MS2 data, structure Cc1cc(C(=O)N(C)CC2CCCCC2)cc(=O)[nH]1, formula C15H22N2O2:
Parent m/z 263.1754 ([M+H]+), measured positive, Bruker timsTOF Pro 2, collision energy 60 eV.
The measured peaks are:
30-100%:
92.0504 [C6H6N+] 109.0533 [C6H7NO+]
5-30%:
80.0501 [C5H6N+] 91.0424 [C6H5N+] 94.0659 [C6H8N+] 108.0455 [C6H6NO+] 121.0764 [C7H9N2+] 122.0611 149.0720 [C8H9N2O+]
0-5%:
77.0394 90.0344 [C6H4N+] 93.0342 [C6H5O+] 104.0499 126.0561 134.0489 [C7H6N2O+] 167.0827 [C8H11N2O2+]
Collision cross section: 171.5
